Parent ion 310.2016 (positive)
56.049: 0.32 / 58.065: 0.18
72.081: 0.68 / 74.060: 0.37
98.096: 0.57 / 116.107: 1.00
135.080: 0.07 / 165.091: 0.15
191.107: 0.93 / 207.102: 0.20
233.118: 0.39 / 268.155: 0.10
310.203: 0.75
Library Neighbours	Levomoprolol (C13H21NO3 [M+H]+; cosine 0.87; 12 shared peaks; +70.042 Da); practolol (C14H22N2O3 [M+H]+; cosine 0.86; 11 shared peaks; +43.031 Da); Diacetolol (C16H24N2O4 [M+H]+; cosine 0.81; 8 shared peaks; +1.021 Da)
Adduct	[M+H]+
Neutral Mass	309.1940
Formula	C17H27NO4
Fragments	233.118 C14H17O3+; 191.107 C12H15O2+; 116.107 C6H14NO+; 98.096 C6H12N+; 72.081 C4H10N+
Class	Benzenoids > Phenol esters
Smiles	CC(=O)Oc1c(C)cc(OCC(O)CNC(C)C)c(C)c1C
Name	Metipranolol
Instrument	Orbitrap ID-X
Collision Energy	NCE 30
